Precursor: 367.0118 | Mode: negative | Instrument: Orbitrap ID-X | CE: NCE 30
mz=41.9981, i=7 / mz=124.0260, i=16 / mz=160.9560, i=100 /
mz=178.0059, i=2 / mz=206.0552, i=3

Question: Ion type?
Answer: [M-H]-
Question: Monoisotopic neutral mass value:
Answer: 368.0191
Question: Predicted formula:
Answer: C13H10Cl2N6O3
Question: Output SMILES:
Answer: O=C(NCc1nn[nH]n1)c1cc(COc2c(Cl)cccc2Cl)on1
